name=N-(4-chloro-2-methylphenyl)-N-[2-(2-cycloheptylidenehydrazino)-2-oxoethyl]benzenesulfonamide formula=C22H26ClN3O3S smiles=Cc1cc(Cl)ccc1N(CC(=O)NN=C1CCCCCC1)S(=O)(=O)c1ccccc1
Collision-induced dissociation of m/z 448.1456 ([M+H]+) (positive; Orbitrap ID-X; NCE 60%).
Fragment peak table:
57.0570 2 C3H7N+
95.0851 3 C7H11+
96.0804 2 C6H10N+
112.1116 66 C7H14N+
117.0568 33 C8H7N+
141.0336 2
152.0256 100 C8H7ClN+
153.1017 5 C8H13N2O+
154.0413 28 C8H9ClN+
155.0491 6
181.0158 3
197.0471 6 C9H10ClN2O+
